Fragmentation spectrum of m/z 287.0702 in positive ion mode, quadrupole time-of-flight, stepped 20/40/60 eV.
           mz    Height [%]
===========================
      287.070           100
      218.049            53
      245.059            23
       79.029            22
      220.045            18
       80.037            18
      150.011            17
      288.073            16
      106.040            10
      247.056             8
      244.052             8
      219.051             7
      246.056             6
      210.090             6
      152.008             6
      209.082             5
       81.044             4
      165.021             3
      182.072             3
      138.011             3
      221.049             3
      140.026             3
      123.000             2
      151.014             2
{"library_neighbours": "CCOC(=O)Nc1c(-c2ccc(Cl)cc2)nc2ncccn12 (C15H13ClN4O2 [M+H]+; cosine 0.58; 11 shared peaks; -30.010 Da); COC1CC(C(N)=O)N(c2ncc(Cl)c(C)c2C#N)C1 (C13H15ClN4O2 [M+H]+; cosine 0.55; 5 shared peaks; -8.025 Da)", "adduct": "[M+H]+", "formula": "C14H11ClN4O", "precursor_ion": "C14H12ClN4O+", "fragments": "245.059 C12H10ClN4+; 209.082 C12H9N4+", "smiles": "CC(=O)Nc1c(-c2ccc(Cl)cc2)nc2ncccn12"}
